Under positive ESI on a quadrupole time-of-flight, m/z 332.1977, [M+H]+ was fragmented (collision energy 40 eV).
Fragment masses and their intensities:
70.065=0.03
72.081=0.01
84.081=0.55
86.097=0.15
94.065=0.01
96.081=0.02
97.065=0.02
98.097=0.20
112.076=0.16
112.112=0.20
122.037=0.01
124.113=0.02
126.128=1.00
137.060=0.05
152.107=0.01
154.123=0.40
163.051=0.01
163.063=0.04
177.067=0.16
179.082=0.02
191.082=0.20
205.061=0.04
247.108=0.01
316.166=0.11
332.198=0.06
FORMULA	C18H25N3O3
RDBE	8
SMILES	C1CCN(CCC)CC1c1nc(-c2ccc(OC)c(OC)c2)no1
